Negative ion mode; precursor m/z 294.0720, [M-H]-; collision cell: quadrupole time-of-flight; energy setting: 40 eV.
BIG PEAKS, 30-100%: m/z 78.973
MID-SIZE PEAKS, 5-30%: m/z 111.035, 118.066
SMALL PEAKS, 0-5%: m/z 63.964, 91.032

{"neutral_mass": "295.0791", "candidate_formulas": "C11H8F3N7 (-0.2 ppm), C13H14FN3O2S (+0.7 ppm), C9H17ClF3NO4 (-1.8 ppm), C12H16ClF2NO3 (+2.0 ppm); 41 CHNOPSFCl formulas within 10 ppm", "formula": "C13H14FN3O2S", "fragments": "118.066 C8H8N-, 111.035 C5H4FN2-, 78.973 HNO2S-", "smiles": "NS(=O)(=O)Cc1ccc(CNc2ncccc2F)cc1", "name": "(4-{[(3-fluoropyridin-2-yl)amino]methyl}phenyl)methanesulfonamide"}
